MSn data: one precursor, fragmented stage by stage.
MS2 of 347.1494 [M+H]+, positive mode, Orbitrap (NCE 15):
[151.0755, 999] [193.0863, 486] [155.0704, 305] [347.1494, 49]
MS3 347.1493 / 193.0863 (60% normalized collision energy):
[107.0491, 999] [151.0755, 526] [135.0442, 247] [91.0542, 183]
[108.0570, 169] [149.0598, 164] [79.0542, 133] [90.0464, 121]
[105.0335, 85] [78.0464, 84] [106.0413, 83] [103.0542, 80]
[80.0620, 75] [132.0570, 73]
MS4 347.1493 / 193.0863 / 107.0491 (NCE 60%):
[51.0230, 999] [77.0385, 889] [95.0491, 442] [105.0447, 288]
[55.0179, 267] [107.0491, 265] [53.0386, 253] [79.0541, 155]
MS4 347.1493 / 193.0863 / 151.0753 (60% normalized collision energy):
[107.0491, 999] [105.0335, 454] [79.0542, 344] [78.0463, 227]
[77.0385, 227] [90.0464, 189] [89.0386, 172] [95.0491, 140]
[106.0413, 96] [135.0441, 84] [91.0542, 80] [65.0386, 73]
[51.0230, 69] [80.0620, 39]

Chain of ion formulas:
C19H23O6+, minus C8H10O3 gives C11H13O3+, minus C4H6O2 gives C7H7O+
C19H23O6+, minus C8H10O3 gives C11H13O3+, minus C2H2O gives C9H11O2+
{"formula": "C19H22O6", "class": "Linear 1,3-diarylpropanoids / Chalcones and dihydrochalcones", "np_class": "Shikimates and Phenylpropanoids > Flavonoids > Chalcones", "name": "3-(3,4-dimethoxyphenyl)-1-(2-hydroxy-4,6-dimethoxyphenyl)propan-1-one", "smiles": "COc1cc(O)c(C(=O)CCc2ccc(OC)c(OC)c2)c(OC)c1", "reported_from": "Garcinia nervosa"}
